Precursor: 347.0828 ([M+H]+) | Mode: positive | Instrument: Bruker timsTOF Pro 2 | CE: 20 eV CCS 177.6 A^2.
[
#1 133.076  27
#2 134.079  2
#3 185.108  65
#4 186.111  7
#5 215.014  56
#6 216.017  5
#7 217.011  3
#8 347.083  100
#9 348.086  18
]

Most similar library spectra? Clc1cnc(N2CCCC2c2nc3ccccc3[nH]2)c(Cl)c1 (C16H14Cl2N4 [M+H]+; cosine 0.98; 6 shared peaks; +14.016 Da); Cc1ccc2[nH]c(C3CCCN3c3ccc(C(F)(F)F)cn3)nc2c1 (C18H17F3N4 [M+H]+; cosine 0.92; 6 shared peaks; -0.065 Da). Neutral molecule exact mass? 346.0752. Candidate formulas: C17H16Cl2N4 (+0.9 ppm), C11H17ClF2N2O6 (+3.5 ppm), C17H18ClF3S (-4.2 ppm); 112 CHNOPSFCl formulas within 10 ppm. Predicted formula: C17H16Cl2N4. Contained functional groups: benzene ring, pyridine, pyrrolidine, imidazole, aryl chloride. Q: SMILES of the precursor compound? c1cccc2nc(C3CCCN3c3ncc(Cl)cc3Cl)n(C)c12.
